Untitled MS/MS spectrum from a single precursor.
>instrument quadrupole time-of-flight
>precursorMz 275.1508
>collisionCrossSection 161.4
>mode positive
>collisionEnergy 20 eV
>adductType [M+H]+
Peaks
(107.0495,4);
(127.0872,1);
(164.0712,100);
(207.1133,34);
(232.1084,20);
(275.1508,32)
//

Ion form [M+H]+; neutral M computed as 275.1508 - 1.0073 = 274.1435.
Candidates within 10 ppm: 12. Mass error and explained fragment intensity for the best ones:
C14H18N4O2 +2.0 ppm, 100%
C11H19FN4O3 -2.2 ppm, 16%
C9H19ClN8 +5.1 ppm, 100%
Explained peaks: C14H18N4O2 ties C9H19ClN8. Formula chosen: C14H18N4O2 (+2.0 ppm, RDBE 8).
So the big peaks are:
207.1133 C11H15N2O2+, loss of C3H4N2
164.0712 C9H10NO2+, loss of C5H9N3
107.0495 C7H7O+, loss of C7H12N4O
Annotation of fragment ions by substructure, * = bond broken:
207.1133 *CCNCc1cccc(OCC(N)=O)c1
164.0712 *Cc1cccc(OCC(N)=O)c1
On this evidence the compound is 2-[3-({[2-(1H-pyrazol-1-yl)ethyl]amino}methyl)phenoxy]acetamide (C14H18N4O2), SMILES NC(=O)COc1cccc(CNCCn2cccn2)c1.
